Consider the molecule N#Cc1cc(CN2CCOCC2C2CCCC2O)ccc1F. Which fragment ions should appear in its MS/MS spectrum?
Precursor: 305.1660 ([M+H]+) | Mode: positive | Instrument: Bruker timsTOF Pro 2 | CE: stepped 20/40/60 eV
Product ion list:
134.0411=100.0 (C8H5FN+),305.1667=78.2 (C17H22FN2O2+),219.0939=35.6 (C12H12FN2O+),287.1563=19.0 (C17H20FN2O+),107.0299=15.9 (C7H4F+),177.0831=4.9 (C10H10FN2+),86.0609=2.3 (C4H8NO+)
